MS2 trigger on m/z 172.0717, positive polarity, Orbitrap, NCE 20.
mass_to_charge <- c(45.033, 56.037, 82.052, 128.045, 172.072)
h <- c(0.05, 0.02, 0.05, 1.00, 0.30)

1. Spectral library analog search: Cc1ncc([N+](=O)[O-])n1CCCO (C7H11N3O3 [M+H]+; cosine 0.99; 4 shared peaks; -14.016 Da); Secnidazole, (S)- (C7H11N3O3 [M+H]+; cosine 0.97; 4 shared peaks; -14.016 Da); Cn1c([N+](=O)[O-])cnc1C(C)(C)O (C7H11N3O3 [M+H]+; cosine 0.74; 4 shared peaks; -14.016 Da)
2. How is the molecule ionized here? [M+H]+
3. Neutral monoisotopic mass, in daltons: 171.0644
4. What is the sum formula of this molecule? C6H9N3O3
5. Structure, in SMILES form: Cc1ncc([N+](=O)[O-])n1CCO
6. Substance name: metronidazole
